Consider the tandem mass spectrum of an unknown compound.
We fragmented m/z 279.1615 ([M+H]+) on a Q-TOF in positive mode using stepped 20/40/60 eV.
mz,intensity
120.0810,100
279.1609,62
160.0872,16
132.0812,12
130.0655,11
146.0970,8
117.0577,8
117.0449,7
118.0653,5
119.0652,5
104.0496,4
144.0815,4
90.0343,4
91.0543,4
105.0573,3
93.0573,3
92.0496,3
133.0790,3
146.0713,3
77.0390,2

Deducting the [M+H]+ adduct from the precursor gives 279.1615 - 1.0073 = 278.1542 Da.
Within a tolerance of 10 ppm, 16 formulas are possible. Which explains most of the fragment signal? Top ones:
C14H19FN4O -0.2 ppm, 96%
C17H18N4 +3.9 ppm, 96%
C14H22N4S -8.2 ppm, 98%
Coverage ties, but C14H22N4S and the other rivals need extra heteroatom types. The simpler C17H18N4 is right (+3.9 ppm; RDBE 11).
Which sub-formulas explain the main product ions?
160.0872 C9H10N3+, loss of C8H9N
146.0970 C10H12N+, loss of C7H7N3
132.0812 C9H10N+, loss of C8H9N3
130.0655 C9H8N+, loss of C8H11N3
120.0810 C8H10N+, loss of C9H9N3
118.0653 C8H8N+, loss of C9H11N3
117.0577 C8H7N+, loss of C9H12N3
117.0449 C7H5N2+, loss of C10H14N2
104.0496 C7H6N+, loss of C10H13N3
Substructures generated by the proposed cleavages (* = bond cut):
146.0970 *CCCC(C*)c1ccncc1
117.0449 *c1ccc(C#N)c(C)n1
It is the C17H18N4 compound drawn as Cc1nc(N2CCCC(c3ccncc3)C2)ccc1C#N.
